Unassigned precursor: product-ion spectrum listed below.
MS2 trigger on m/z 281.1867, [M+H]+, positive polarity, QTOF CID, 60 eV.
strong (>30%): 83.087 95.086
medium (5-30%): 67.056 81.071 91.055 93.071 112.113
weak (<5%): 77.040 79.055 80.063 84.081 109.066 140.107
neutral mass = 280.1787
precursor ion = C15H25N2O3+
fragments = 112.113 C7H14N+, 95.086 C7H11+, 93.071 C7H9+, 91.055 C7H7+, 83.087 C6H11+, 81.071 C6H9+, 77.040 C6H5+, 67.056 C5H7+
formula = C15H24N2O3
rdbe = 5
groups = ester, methoxy, urea
smiles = N(CC1(C(=O)OC)CCCCC1)C(=O)NC1CC=CC1
